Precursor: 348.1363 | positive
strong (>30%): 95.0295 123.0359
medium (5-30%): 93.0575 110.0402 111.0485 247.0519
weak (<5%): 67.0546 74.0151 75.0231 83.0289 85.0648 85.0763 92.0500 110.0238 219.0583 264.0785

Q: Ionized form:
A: [M+H]+
Q: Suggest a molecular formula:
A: C17H18FN3O4
Q: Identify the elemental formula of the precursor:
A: C17H19FN3O4+
Q: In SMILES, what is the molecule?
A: COc1cc(=O)c(C(=O)NCC2CCCO2)nn1-c1ccc(F)cc1
Q: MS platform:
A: Bruker timsTOF Pro 2
Q: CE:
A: 40 eV
Q: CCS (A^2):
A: 183.4
